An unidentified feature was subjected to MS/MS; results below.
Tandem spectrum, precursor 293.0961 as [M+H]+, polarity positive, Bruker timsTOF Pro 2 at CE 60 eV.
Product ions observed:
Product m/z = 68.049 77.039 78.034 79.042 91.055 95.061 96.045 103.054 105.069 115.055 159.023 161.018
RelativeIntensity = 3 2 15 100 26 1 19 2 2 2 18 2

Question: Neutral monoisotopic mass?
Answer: 292.0882
Question: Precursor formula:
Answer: C14H17N2O3S+
Question: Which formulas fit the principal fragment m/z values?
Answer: 91.055 C7H7+, 79.042 C5H5N+, 78.034 C5H4N+
Question: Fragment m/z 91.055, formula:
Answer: C7H7+
Question: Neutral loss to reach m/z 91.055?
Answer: C7H10N2O3S
Question: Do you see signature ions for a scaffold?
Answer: 91.055 = benzyl/tropylium
Question: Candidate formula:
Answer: C14H16N2O3S
Question: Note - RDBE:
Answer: 8
Question: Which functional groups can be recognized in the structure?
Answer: alcohol; sulfonamide; benzene ring; pyridine
Question: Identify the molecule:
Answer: N-[(2R)-1-hydroxy-3-phenylpropan-2-yl]pyridine-3-sulfonamide
Question: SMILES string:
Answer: O=S(=O)(NC(CO)Cc1ccccc1)c1cccnc1
